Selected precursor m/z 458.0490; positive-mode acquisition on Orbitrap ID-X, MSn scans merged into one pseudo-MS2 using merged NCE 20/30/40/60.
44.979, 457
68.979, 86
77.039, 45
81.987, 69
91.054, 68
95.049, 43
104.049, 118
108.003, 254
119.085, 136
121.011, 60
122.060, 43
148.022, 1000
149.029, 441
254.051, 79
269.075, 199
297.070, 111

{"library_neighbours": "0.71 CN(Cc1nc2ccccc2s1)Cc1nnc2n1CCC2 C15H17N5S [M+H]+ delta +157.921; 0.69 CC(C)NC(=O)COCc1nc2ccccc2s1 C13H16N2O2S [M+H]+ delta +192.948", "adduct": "[M+H]+", "candidate_formulas": "C22H17Cl2N3O2S (-0.3 ppm), C12H20Cl2F6NO4P (+1.3 ppm), C11H22Cl2FN5O5S2 (-1.4 ppm), C18H12N5O8P (-1.4 ppm); 186 CHNOPSFCl formulas within 5 ppm", "formula": "C22H17Cl2N3O2S", "diagnostic_ions": "77.039 = phenyl", "rdbe": "15", "smiles": "Cc1cc(OCc2nc3ccccc3s2)ccc1NC(=O)Nc1ccc(Cl)c(Cl)c1", "name": "diflapolin"}
